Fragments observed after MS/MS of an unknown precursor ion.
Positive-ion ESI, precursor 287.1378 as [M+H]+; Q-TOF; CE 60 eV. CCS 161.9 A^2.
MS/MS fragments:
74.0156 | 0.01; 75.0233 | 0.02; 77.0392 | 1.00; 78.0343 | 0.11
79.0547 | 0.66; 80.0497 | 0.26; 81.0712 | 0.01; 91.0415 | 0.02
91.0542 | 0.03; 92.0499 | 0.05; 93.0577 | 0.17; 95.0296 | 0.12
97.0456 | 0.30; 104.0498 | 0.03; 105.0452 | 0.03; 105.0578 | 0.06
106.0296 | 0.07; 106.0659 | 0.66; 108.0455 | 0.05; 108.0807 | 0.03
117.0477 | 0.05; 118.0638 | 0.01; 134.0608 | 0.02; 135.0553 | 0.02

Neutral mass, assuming [M+H]+: 287.1378 - 1.0073 = 286.1305 Da.
How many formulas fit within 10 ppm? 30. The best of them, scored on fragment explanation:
C9H15FN8O2 +1.1 ppm, 100%
C14H17F3N2O +4.3 ppm, 100%
C13H19FN2O4 -8.3 ppm, 100%
C17H16F2N2 +8.3 ppm, 94%
Coverage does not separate C14H17F3N2O from C9H15FN8O2; the formula is C14H17F3N2O (+4.3 ppm, RDBE 6).
Diagnostic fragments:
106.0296 C6H4NO+, loss of C8H14F3N
95.0296 C6H4F+, loss of C8H14F2N2O
93.0577 C6H7N+, loss of C8H11F3NO
80.0497 C5H6N+, loss of C9H12F3NO
78.0343 C5H4N+, loss of C9H14F3NO
Explained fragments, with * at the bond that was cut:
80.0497 *NCC1(*)CCC1
Output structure O=C(NCC1(C(F)(F)F)CCC1)c1[nH]ccc1C1CC1, formula C14H17F3N2O.
